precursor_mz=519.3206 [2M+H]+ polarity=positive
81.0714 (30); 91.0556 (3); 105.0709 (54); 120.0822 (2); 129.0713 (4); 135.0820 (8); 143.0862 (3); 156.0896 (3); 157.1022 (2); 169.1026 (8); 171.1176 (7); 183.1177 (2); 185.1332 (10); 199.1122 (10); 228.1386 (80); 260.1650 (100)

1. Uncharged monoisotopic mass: 259.1572
2. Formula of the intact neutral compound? C16H21NO2
3. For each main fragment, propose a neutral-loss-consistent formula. 260.1650 C16H22NO2+; 228.1386 C15H18NO+; 105.0709 C8H9+
4. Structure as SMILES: COCc1cccc(CNC(=O)CC2C=CCC2)c1
5. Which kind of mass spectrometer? Bruker timsTOF Pro 2
6. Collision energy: 20/40/60 eV combined
7. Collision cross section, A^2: 228.2
